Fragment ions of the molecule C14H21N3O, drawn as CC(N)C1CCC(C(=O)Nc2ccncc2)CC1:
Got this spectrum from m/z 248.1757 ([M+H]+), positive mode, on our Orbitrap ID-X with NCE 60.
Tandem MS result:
<5%: 81.070
5-30%: 44.049 / 67.054 / 96.044 / 109.101
>30%: 95.060
